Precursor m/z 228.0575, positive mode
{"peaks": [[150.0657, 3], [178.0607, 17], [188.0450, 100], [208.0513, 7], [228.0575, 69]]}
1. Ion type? [M+H]+
2. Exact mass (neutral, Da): 227.0506
3. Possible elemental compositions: C14H10ClN (+0.2 ppm), C9H7F2N3O2 (-1.8 ppm), C6H14ClN3O2S (+3.1 ppm), C5H14N3O3PS (+3.9 ppm), C10H11FNO2P (-4.1 ppm); 7 CHNOPSFCl formulas within 5 ppm
4. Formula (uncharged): C9H7F2N3O2
5. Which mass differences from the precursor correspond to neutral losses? FH (hydrogen fluoride) to 208.0513
6. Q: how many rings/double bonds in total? 7
7. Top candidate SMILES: Cn1ncc2nc(C(F)F)c(C(=O)O)cc21
8. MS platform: Orbitrap ID-X
9. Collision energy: NCE 20%
